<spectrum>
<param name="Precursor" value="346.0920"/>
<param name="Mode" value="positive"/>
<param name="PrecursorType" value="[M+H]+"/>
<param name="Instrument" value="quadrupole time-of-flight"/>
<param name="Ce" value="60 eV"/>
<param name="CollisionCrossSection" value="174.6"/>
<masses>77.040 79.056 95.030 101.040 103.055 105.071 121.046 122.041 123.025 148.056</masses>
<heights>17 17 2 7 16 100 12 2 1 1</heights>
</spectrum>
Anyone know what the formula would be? C18H16FNO3S. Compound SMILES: Cc1ccc(CS(=O)(=O)Cc2coc(-c3ccc(F)cc3)n2)cc1.
